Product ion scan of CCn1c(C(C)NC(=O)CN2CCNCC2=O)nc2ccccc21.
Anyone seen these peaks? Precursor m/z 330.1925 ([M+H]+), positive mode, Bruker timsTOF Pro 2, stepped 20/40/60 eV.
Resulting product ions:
> 30 %:
85.077 [C4H9N2+], 145.076 [C9H9N2+], 173.108 [C11H13N2+], 330.193 [C17H24N5O2+]
5–30 %:
92.050 [C6H6N+], 113.071 [C5H9N2O+], 141.066 [C6H9N2O2+], 147.092 [C9H11N2+], 158.084 [C10H10N2+], 190.135 [C11H16N3+]
≤ 5 %:
119.061 [C7H7N2+], 132.069 [C8H8N2+], 157.076 [C10H9N2+]
